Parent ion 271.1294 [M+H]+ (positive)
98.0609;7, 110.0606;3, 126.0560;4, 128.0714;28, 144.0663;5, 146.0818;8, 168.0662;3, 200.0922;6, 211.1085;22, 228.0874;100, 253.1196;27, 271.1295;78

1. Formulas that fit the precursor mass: C12H18N2O5 (+2.0 ppm), C10H20F2N2O2S (+2.8 ppm), C13H14N6O (-2.9 ppm), C11H23ClO5 (-4.7 ppm), C11H21F2O3P (+9.2 ppm); 22 CHNOPSFCl formulas within 10 ppm
2. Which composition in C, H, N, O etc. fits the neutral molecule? C12H18N2O5
3. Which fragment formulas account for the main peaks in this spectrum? 253.1196 C12H17N2O4+, 228.0874 C10H14NO5+, 211.1085 C10H15N2O3+, 200.0922 C9H14NO4+, 146.0818 C6H12NO3+, 144.0663 C6H10NO3+, 128.0714 C6H10NO2+, 98.0609 C5H8NO+
4. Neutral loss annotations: H2O (water) to 253.1196; C2H4O2 (acetic acid) to 211.1085
5. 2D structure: CN1CC(C(=O)N2CCOC(CC(=O)O)C2)CC1=O
6. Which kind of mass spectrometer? Bruker timsTOF Pro 2
7. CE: 20 eV
8. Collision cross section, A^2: 160.4
